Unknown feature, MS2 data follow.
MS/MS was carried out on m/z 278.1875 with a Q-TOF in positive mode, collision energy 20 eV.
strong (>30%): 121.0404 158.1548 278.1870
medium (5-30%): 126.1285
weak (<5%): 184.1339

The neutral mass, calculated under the [M+H]+ assumption, is 278.1875 - 1.0073 = 277.1802 Da.
9 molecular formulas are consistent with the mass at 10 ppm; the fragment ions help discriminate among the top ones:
C12H24FN3O3 +0.2 ppm, 57%
C13H28NO3P -1.6 ppm, 57%
C15H23N3O2 +4.3 ppm, 100%
C10H24ClN7 +7.4 ppm, 55%
C12H27N3O2S -7.8 ppm, 57%
The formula C15H23N3O2 best accounts for the observed fragments, at +4.3 ppm and RDBE 6.
Product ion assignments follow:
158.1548 C9H20NO+, loss of C6H4N2O
126.1285 C8H16N+, loss of C7H8N2O2
121.0404 C6H5N2O+, loss of C9H19NO
Likely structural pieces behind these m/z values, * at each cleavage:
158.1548 *N1CCCC1(CCC)COC
126.1285 *CC1(CCC)CCCN1*
121.0404 *C(=O)Nc1cccnc1
With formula C15H23N3O2, the structure that explains the spectrum is CCCC1(COC)CCCN1C(=O)Nc1cccnc1.
